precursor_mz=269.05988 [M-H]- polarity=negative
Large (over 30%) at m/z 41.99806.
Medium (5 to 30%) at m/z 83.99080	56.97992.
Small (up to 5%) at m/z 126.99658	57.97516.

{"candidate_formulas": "C9H16F2N2OS2 (-0.2 ppm), C14H11ClN4 (-0.3 ppm), C10H16ClFO5 (+0.5 ppm), C11H14N2O4S (-1.0 ppm); 17 CHNOPSFCl formulas within 5 ppm", "formula": "C11H14N2O4S", "fragments": "126.99658 C4H3N2OS-; 83.99080 C3H2NS-; 41.99806 CNO-", "diagnostic_ions": "41.99806 = cyanate", "rdbe": "6", "groups": "carboxylic acid; amide; thiazole", "smiles": "O=C(NCC1(C(=O)O)CCOCC1)c1cscn1", "instrument": "Orbitrap ID-X", "collision_energy": "NCE 60"}
